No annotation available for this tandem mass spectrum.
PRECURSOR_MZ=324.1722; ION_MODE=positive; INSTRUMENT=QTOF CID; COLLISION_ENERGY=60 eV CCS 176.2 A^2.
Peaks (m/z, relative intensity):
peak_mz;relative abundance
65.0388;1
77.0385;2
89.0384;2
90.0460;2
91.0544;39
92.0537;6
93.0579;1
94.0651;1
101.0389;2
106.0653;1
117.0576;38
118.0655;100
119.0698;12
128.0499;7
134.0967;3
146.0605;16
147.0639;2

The [M+H]+ assignment implies a neutral mass of 324.1722 - 1.0073 = 323.1649 Da.
28 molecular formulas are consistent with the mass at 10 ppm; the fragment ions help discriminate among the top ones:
C17H26NO3P -0.3 ppm, 90%
C16H22FN3O3 +1.2 ppm, 91%
C19H21N3O2 +4.8 ppm, 90%
C16H25N3O2S -5.6 ppm, 90%
C12H18FN9O +9.6 ppm, 91%
Parsimony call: C19H21N3O2 (+4.8 ppm, RDBE 11) beats C16H22FN3O3, which covers the fragments equally but needs more heteroatom kinds.
Explaining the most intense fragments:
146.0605 C9H8NO+, loss of C10H14N2O
128.0499 C9H6N+, loss of C10H16N2O2
118.0655 C8H8N+, loss of C11H14N2O2
117.0576 C8H7N+, loss of C11H15N2O2
91.0544 C7H7+, loss of C12H15N3O2
Substructure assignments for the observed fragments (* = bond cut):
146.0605 *C(=O)C1CC1c1cccnc1
118.0655 *C1CC1c1cccnc1
117.0576 *C1CC1c1cccnc1
Record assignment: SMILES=CC(C)(NC(=O)C1CC1c1cccnc1)C(=O)Nc1ccccc1; formula=C19H21N3O2
